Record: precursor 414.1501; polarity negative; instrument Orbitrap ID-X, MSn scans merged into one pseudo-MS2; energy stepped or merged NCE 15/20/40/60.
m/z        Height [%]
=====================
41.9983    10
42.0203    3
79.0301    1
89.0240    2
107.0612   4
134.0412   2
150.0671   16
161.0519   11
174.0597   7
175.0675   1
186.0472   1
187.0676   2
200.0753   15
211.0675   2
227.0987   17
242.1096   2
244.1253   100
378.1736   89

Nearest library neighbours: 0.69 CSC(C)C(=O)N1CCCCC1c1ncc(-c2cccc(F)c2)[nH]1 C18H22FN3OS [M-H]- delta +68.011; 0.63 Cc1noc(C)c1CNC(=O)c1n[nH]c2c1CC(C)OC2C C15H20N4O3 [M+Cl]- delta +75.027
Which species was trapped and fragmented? [M+Cl]-
What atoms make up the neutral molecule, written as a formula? C21H22FN5O
Putative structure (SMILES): O=C(CCc1cncnc1)N1CCCCC1c1ncc(-c2cccc(F)c2)[nH]1
